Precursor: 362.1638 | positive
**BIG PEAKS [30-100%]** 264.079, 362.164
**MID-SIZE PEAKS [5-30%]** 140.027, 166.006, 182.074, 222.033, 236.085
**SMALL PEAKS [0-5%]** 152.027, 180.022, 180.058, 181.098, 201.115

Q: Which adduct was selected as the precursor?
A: [M+H]+
Q: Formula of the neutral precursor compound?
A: C19H24ClN3O2
Q: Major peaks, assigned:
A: 236.085 C13H15ClNO+, 182.074 C10H13ClN+, 166.006 C8H5ClNO+
Q: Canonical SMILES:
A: c1(CCC(=O)N2CCCCc3c(Cl)cccc32)nc(C(C)(C)C)no1
Q: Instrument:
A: Bruker timsTOF Pro 2
Q: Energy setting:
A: stepped 20/40/60 eV
Q: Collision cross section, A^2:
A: 189.9
